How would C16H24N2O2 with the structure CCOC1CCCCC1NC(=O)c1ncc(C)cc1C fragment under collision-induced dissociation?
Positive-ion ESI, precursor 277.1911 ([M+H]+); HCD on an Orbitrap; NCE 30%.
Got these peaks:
84.0807 100 C5H10N+
152.0706 94 C8H10NO2+
124.0756 49 C7H10NO+
151.0866 40 C8H11N2O+
231.1497 34 C14H19N2O+
142.1226 33 C8H16NO+
81.0697 27 C6H9+
217.1337 14 C13H17N2O+
277.1917 12 C16H25N2O2+
213.1390 9 C14H17N2+
134.0600 9 C8H8NO+
124.1122 8 C8H14N+
133.0761 8 C8H9N2+
160.0759 7 C10H10NO+
106.0649 5 C7H8N+
82.0650 4 C5H8N+
